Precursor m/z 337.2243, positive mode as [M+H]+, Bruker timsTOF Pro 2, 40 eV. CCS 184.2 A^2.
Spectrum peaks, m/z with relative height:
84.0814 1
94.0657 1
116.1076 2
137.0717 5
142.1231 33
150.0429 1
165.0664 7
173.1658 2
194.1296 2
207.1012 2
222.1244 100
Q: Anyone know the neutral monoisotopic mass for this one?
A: 336.2161
Q: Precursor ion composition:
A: C17H29N4O3+
Q: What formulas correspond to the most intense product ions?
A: 222.1244 C11H16N3O2+; 165.0664 C8H9N2O2+; 142.1231 C8H16NO+; 137.0717 C7H9N2O+
Q: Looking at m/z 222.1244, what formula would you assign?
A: C11H16N3O2+
Q: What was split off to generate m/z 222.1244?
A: C6H13NO
Q: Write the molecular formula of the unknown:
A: C17H28N4O3
Q: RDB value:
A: 6
Q: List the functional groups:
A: methoxy; tertiary amine; urea; pyridine; morpholine
Q: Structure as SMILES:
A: COc1ccc(NC(=O)N(C)CCN2CC(C)OC(C)C2)c(C)n1
Q: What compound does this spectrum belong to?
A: 1-{2-[(2R,6S)-2,6-dimethylmorpholin-4-yl]ethyl}-3-(6-methoxy-2-methylpyridin-3-yl)-1-methylurea
